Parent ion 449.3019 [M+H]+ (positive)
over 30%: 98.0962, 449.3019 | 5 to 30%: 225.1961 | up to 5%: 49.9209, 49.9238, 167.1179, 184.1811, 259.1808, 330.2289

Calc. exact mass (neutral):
448.2951
Candidate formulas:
C26H36N6O (-1.0 ppm), C24H46FO2PS (+1.4 ppm), C14H39F2N10O2P (-3.8 ppm); 28 CHNOPSFCl formulas within 5 ppm
Write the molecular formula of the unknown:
C26H36N6O
What's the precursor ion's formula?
C26H37N6O+
Exercise: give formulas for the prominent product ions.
330.2289 C18H28N5O+; 167.1179 C9H15N2O+; 98.0962 C6H12N+
Neutral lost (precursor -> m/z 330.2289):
C8H9N
Compound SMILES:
CN1CCC(N2CCN(C(=O)c3ccnc(N4CCNC(c5ccccc5)C4)c3)CC2)CC1
What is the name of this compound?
1-{4-[4-(1-METHYLPIPERIDIN-4-YL)PIPERAZINE-1-CARBONYL]PYRIDIN-2-YL}-3-PHENYLPIPERAZINE
Instrument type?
Orbitrap ID-X
Which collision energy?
NCE 20%
